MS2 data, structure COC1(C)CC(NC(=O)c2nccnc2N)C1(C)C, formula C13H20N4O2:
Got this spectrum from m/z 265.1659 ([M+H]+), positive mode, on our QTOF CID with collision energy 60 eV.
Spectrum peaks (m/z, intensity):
low (0-5%): 67.029 67.054 [C5H7+] 79.055 [C6H7+] 80.063 [C6H8+] 91.055 [C7H7+] 96.056 [C4H6N3+] 97.065 [C6H9O+] 121.052 [C5H5N4+]
mid (5-30%): 77.039 93.070 [C7H9+] 95.087 [C7H11+]
high (30-100%): 94.041 [C4H4N3+]
Ion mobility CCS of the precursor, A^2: 172.2
